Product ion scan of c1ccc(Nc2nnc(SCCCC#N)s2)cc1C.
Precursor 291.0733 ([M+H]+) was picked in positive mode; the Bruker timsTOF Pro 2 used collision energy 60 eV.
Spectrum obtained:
- Strong, > 30 %: 91.0545 [C7H7+]	106.0655 [C7H8N+]	77.0386 [C6H5+]	118.0529
- Medium, 5–30 %: 131.0609	132.0682	79.0544 [C6H7+]	165.0483	133.0752	150.0379	104.0498 [C7H6N+]	123.0266
CCS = 165.8
